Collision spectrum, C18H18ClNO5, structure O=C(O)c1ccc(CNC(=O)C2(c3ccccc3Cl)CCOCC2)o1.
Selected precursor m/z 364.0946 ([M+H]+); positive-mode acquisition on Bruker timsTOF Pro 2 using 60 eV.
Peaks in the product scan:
strong (>30%): 125.017
medium (5-30%): 103.055 115.055 116.062 128.063 129.070 130.078 139.032 141.071 142.078 151.032 165.047
Collision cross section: 174.5
